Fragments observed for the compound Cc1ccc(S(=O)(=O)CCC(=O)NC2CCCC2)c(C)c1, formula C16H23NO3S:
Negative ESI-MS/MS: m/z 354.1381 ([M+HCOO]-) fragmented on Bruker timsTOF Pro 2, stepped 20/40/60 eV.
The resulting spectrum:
strong (>30%): 169.033 308.132
medium (5-30%): 63.962
